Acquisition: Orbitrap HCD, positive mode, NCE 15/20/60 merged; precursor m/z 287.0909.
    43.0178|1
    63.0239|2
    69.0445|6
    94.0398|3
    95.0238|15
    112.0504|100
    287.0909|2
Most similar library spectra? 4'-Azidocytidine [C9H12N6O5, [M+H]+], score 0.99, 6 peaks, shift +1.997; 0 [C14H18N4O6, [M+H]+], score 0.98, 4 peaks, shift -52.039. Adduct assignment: [M+H]+. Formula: C9H11FN6O4. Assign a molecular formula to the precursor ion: C9H12FN6O4+. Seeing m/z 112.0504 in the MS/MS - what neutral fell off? C5H6FN3O3. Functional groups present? alcohol; pyrimidine. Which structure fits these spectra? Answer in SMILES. [N-]=[N+]=NC1(CO)OC(n2ccc(N)nc2=O)C(F)C1O. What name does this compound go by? Azvudine.
